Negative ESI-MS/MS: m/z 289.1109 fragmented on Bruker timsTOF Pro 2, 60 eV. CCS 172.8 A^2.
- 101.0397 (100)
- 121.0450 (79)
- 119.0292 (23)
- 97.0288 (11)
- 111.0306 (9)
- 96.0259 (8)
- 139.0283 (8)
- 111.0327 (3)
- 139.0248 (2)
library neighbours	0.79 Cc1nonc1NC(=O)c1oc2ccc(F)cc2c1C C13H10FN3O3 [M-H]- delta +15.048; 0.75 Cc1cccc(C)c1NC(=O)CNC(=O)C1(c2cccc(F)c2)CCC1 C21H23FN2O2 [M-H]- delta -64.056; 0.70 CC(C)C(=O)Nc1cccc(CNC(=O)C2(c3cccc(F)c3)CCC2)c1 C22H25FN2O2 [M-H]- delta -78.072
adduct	[M-H]-
neutral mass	290.1179
candidate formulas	C14H15FN4O2 (+0.9 ppm), C9H15F5N4O (+5.4 ppm), C14H24ClO2P (-7.1 ppm), C9H21F2N2O4P (-8.7 ppm); 32 CHNOPSFCl formulas within 10 ppm
formula	C14H15FN4O2
fragments	121.0450 C8H6F-, 119.0292 C8H4F-, 111.0306 C3H3N4O-, 101.0397 C8H5-
smiles	O=C(NCc1n[nH]c(=O)[nH]1)C1(c2cccc(F)c2)CCC1
